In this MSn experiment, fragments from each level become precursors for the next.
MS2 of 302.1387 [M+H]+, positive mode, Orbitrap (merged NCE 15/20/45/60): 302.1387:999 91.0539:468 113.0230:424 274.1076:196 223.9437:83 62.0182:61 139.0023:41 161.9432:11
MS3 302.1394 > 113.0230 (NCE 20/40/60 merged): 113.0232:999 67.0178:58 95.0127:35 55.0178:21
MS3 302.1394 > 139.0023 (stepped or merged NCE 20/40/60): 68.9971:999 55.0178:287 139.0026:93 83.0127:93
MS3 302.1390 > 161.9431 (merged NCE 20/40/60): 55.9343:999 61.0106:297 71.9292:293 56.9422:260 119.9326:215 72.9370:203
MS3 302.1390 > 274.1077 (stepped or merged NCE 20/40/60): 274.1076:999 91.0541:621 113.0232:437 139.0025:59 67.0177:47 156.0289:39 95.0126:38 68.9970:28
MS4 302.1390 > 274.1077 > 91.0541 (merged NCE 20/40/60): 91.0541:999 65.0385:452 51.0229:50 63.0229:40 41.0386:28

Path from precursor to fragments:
C17H20NO4+ -(C12H15NO)-> C5H5O3+
C17H20NO4+ -(C11H17N)-> C6H3O4+
C17H20NO4+ -(C2H4)-> C15H16NO4+ -(C8H9NO4)-> C7H7+
1. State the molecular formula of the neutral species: C17H19NO4
2. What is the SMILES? CCOc1coc(C(=O)NCCCc2ccccc2)cc1=O
